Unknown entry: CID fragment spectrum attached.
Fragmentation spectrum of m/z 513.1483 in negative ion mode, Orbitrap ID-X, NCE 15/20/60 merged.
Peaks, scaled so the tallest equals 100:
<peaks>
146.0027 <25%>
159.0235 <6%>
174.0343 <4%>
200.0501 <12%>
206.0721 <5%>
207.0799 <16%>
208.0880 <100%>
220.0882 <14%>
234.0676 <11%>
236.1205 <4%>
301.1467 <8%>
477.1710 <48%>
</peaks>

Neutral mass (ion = [M+Cl]-): 513.1483 - 34.9694 = 478.1789 Da.
formula_candidates=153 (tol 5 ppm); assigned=C24H26N6O3S; error=+0.4 ppm; rdbe=15
Assigned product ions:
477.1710 C24H25N6O3S-, loss of hydrogen chloride (ClH)
234.0676 C14H8N3O-, loss of C10H18ClN3O2S
220.0882 C14H10N3-, loss of C10H16ClN3O3S
208.0880 C13H10N3-, loss of C11H16ClN3O3S
200.0501 C7H10N3O2S-, loss of C17H16ClN3O
159.0235 C5H7N2O2S-, loss of C19H19ClN4O
146.0027 C3H4N3O2S-, loss of C21H22ClN3O
Here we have N-[4-(1H-1,3-BENZODIAZOL-2-YL)PHENYL]-1-[(1-ETHYL-1H-IMIDAZOL-4-YL)SULFONYL]PIPERIDINE-3-CARBOXAMIDE, C24H26N6O3S, whose SMILES is CCn1cnc(S(=O)(=O)N2CCCC(C(=O)Nc3ccc(-c4nc5ccccc5[nH]4)cc3)C2)c1.
